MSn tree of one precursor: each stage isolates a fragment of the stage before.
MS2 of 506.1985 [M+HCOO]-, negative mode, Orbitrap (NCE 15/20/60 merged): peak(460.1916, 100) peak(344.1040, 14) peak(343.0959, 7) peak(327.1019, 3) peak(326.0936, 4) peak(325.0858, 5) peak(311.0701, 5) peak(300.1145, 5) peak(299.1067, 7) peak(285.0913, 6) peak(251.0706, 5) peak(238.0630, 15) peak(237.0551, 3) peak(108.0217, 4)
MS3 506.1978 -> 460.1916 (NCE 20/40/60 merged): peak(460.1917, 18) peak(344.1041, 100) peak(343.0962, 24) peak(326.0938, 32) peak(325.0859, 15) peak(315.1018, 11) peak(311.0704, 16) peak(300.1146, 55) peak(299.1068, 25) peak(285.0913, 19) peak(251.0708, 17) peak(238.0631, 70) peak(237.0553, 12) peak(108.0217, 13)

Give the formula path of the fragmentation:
C29H29FNO6- -(CH2O2)-> C28H27FNO4-
{"formula": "C28H28FNO4", "class": "Flavonoids / Hydroxyflavonoids", "smiles": "CC1=C(c2cccc(O)c2)C(c2ccc(OCCN3CC(CF)C3)cc2)Oc2ccc(O)cc21"}
